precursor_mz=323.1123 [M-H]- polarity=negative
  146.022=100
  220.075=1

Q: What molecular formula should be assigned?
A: C15H15F3N4O
Q: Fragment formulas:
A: 146.022 C6H3F3N-
Q: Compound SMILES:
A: O=C(c1ccncc1C(F)(F)F)N1CCC(c2ccn[nH]2)CC1
Q: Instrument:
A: Bruker timsTOF Pro 2
Q: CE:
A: 40 eV
Q: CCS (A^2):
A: 170.9
